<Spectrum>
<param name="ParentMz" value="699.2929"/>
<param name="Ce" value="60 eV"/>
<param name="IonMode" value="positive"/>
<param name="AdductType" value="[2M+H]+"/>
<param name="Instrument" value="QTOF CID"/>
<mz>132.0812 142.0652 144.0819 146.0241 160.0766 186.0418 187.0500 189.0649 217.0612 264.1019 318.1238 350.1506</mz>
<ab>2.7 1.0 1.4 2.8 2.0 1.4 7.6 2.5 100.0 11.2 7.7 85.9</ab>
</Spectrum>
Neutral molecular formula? C20H19N3O3. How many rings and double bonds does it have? 13. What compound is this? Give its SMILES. O(C)Cc1nnc(-c2cccc(C(=O)N3CCc4ccc(C)cc43)c2)o1. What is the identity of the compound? 1-{3-[5-(methoxymethyl)-1,3,4-oxadiazol-2-yl]benzoyl}-6-methyl-2,3-dihydro-1H-indole.
